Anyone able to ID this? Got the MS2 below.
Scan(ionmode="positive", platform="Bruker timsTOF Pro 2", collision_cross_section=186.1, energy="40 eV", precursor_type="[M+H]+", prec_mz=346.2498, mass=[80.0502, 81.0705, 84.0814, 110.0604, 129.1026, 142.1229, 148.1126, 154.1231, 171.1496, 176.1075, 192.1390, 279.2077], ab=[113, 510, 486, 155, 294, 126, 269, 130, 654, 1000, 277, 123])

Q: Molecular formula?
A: C20H31N3O2
Q: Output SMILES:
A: O=C(C1CCC(n2cccc2)CC1)N1CC(C)C(N2CCOCC2)C1
